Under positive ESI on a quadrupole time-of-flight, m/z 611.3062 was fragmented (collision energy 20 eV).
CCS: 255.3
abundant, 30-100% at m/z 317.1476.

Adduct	[2M+Na]+
Formula	C15H22N2O4
Fragments	317.1476 C15H22N2NaO4+
